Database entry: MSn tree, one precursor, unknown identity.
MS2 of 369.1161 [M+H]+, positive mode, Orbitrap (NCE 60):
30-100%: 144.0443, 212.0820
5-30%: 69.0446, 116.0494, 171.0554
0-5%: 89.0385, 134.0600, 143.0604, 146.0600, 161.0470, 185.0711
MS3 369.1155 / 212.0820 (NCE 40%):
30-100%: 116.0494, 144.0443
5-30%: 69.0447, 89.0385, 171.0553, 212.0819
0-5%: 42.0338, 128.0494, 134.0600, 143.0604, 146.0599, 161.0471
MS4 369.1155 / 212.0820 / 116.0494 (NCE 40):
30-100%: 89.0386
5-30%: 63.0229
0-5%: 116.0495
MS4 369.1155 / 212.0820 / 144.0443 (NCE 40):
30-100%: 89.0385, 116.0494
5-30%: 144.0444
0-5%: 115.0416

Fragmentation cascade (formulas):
C19H15F2N4O2+, minus C7H5F2NO gives C12H10N3O+, minus C4H4N2O gives C8H6N+
Proposed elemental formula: C19H14F2N4O2
Top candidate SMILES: Cc1nnc(-c2cc3ccccc3n2CC(=O)Nc2ccc(F)cc2F)o1
